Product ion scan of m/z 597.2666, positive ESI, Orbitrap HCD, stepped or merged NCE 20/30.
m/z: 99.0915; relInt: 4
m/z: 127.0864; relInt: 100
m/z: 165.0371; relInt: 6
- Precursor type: [M+H]+
- Formula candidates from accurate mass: C20H42ClFN6O11 (+1.5 ppm), C33H36N6O3S (+4.0 ppm), C25H41ClF3N6O3P (-4.2 ppm); 284 CHNOPSFCl formulas within 5 ppm
- Formula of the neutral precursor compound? C33H36N6O3S
- Any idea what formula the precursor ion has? C33H37N6O3S+
- MS2 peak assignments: 165.0371 C9H9OS+, 127.0864 C6H11N2O+, 99.0915 C5H11N2+
- Likely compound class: Anilides
- Compound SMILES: Cc1c(NC(=O)c2cc3c(s2)CCCC3)cccc1-c1cn(C)c(=O)c(Nc2ccc(C3C(=O)N(C)CCN3C)cc2)n1
